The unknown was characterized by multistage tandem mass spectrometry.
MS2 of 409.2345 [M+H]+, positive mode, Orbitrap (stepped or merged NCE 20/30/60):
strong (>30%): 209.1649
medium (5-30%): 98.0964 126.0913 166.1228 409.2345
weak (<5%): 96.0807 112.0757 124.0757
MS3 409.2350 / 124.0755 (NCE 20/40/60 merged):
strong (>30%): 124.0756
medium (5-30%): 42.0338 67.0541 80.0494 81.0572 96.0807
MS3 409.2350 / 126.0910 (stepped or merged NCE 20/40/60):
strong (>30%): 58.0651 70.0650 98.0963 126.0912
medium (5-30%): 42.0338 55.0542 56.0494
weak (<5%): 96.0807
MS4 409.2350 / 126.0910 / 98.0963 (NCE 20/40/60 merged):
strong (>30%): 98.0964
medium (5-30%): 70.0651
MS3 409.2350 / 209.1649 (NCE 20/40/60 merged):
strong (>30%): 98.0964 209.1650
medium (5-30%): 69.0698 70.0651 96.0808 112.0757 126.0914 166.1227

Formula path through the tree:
C22H29N6O2+, minus C15H19N5O gives C7H10NO+
C22H29N6O2+, minus C15H17N5O gives C7H12NO+, minus CO gives C6H12N+
C22H29N6O2+, minus C10H8N4O gives C12H21N2O+
Suggest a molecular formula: C22H28N6O2
Structure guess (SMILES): Cn1c(=O)c2ccccc2n2c(CN3CCC(C(=O)N4CCCCC4)CC3)nnc12
